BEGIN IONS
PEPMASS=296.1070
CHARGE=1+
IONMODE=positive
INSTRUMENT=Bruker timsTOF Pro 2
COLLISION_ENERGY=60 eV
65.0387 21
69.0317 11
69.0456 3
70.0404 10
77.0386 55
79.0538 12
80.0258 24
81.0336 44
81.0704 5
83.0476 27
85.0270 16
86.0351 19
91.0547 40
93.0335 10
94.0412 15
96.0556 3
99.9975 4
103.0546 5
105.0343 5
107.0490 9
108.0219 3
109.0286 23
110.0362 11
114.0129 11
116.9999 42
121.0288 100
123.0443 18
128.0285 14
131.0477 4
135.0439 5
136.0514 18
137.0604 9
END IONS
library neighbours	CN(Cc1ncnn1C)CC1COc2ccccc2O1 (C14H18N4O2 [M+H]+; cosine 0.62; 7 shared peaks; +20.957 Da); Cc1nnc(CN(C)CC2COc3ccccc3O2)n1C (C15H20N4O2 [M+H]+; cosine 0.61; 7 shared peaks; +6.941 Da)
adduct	[M+H]+
neutral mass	295.0991
candidate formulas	C11H11F2N7O (+1.4 ppm), C13H17N3O3S (+2.2 ppm), C7H17ClF3N5O2 (-8.7 ppm); 34 CHNOPSFCl formulas within 10 ppm
formula	C13H17N3O3S
fragments	121.0288 C7H5O2+, 81.0336 C5H5O+, 77.0386 C6H5+
smiles	O=S(C)c1nncn1CCOc1ccccc1OCC
